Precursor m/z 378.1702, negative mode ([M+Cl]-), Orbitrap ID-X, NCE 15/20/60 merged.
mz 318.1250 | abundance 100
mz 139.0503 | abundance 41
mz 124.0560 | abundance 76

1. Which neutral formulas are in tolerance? C18H25N5O2 (-0.1 ppm), C10H27ClFN9O (-0.9 ppm), C15H29ClF3N3 (+1.7 ppm), C10H29N7O4S (+1.8 ppm), C13H25F4N5O (+3.7 ppm); 15 CHNOPSFCl formulas within 5 ppm
2. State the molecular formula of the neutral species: C18H25N5O2
3. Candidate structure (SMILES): Cc1nc(NCCNC(=O)C(C)Oc2ccccc2)cc(N(C)C)n1
